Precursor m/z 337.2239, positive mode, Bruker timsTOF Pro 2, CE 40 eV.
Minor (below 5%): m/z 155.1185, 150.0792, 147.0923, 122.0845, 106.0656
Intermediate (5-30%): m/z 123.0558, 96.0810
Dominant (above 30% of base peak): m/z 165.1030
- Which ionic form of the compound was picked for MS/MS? [M+H]+
- What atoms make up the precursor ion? C17H29N4O3+
- Main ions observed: 165.1030 C9H13N2O+; 123.0558 C6H7N2O+; 96.0810 C6H10N+
- Composition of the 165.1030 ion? C9H13N2O+
- Which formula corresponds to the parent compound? C17H28N4O3
- DBE: 6
- Structural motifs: amide, alcohol, piperidine, pyrazole
- Name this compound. 2-[1-(3-tert-butyl-1-methyl-1H-pyrazole-4-carbonyl)-3-hydroxypiperidin-3-yl]-N-methylacetamide
- Give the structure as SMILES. CNC(=O)CC1(O)CCCN(C(=O)c2cn(C)nc2C(C)(C)C)C1
